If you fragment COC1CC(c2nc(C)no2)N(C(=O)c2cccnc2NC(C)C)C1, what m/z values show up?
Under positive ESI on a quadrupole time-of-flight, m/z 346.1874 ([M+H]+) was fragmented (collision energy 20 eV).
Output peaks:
TALL: 163.087 [C9H11N2O+]	346.188 [C17H24N5O3+]
MEDIUM: 304.141 [C14H18N5O3+]	121.040 [C6H5N2O+]	145.077 [C9H9N2+]
Ion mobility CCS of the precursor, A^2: 180.6
